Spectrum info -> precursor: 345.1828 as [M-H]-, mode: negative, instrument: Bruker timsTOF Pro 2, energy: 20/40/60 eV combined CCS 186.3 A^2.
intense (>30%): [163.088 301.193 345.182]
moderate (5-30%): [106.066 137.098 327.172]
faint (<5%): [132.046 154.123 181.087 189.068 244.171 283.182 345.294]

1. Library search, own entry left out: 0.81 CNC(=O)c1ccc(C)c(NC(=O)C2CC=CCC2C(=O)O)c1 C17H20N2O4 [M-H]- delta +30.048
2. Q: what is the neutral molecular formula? C19H26N2O4
3. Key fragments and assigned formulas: 301.193 C18H25N2O2-; 163.088 C9H11N2O-; 137.098 C9H13O-
4. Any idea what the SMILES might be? CNC(=O)c1ccc(C)c(NC(=O)CC2(CC(=O)O)CCCCC2)c1
